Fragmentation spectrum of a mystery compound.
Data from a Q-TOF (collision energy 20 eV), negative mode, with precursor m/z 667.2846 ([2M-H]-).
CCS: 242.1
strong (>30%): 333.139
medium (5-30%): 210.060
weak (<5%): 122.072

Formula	C16H22N4O2S
Name	N-[2-(5-methyl-1H-1,2,4-triazol-3-yl)propan-2-yl]-5,6,7,8-tetrahydronaphthalene-2-sulfonamide
Smiles	Cc1nc(C(C)(C)NS(=O)(=O)c2ccc3c(c2)CCCC3)n[nH]1
